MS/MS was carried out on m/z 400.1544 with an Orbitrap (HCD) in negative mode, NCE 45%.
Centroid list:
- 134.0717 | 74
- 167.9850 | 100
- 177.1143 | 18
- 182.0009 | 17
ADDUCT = [M-H]-
FORMULA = C20H24ClN5O2
SMILES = COc1ccc(Cl)cc1NC(=O)N1CCC(N(c2ccncn2)C2CC2)CC1
